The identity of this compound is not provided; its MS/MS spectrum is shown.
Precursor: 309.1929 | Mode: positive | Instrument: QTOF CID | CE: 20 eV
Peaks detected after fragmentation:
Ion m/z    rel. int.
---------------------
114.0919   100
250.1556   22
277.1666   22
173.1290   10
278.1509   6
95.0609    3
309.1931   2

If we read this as [M+H]+, the neutral should be 309.1929 - 1.0073 = 308.1856 Da.
Got 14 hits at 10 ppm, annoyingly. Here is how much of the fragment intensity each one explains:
C12H25FN4O4 -1.2 ppm, 98%
C15H24N4O3 +2.5 ppm, 100%
C13H29N2O4P -2.8 ppm, 98%
C14H29ClN2O3 -3.4 ppm, 98%
C9H25N8O2P +5.9 ppm, 100%
Result: C15H24N4O3 (+2.5 ppm, RDBE 6). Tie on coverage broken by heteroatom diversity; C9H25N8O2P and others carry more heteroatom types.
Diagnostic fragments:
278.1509 C14H20N3O3+, loss of methylamine (CH5N)
277.1666 C14H21N4O2+, loss of methanol (CH4O)
250.1556 C13H20N3O2+, loss of C2H5NO
173.1290 C8H17N2O2+, loss of C7H8N2O
114.0919 C6H12NO+, loss of C9H13N3O2
Bond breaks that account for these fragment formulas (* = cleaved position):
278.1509 *C(=O)C1(COC)CCCN1C(=O)CCc1cnn(C)c1
277.1666 *CC1(C(=O)NC)CCCN1C(=O)CCc1cnn(C)c1
250.1556 *C1(COC)CCCN1C(=O)CCc1cnn(C)c1
173.1290 *N1CCCC1(COC)C(=O)NC
Verdict: CNC(=O)C1(COC)CCCN1C(=O)CCc1cnn(C)c1 (formula C15H24N4O3).
The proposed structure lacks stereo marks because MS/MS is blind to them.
